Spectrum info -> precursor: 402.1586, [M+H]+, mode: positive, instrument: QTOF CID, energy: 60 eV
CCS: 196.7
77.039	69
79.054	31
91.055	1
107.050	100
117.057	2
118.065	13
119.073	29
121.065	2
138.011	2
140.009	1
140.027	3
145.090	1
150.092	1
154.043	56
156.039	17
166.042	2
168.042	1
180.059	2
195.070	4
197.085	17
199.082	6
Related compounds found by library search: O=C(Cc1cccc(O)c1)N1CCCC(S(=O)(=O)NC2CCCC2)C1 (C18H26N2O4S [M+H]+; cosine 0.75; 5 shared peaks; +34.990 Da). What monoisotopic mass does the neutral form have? 401.1506. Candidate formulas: C21H24ClN3O3 (+1.8 ppm), C16H24FN5O4S (-4.9 ppm), C26H24ClNO (-8.3 ppm), C21H21F2N3O3 (-9.4 ppm); 118 CHNOPSFCl formulas within 10 ppm. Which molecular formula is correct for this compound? C21H24ClN3O3. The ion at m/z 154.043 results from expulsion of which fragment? C13H16N2O3. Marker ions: 77.039 = phenyl. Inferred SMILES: CC(NC(=O)COc1ccccc1)C(=O)N1CCN(c2cccc(Cl)c2)CC1. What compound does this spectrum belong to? N-{1-[4-(3-chlorophenyl)piperazin-1-yl]-1-oxopropan-2-yl}-2-phenoxyacetamide.
